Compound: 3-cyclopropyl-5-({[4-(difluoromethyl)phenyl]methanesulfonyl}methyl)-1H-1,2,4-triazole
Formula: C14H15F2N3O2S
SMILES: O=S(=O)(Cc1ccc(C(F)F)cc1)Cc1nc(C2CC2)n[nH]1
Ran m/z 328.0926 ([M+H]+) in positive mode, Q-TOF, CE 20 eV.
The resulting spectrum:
>30%: m/z 123.0795; 244.1249; 308.0865; 328.0931
5-30%: m/z 122.0716; 141.0515; 263.1228; 264.1305
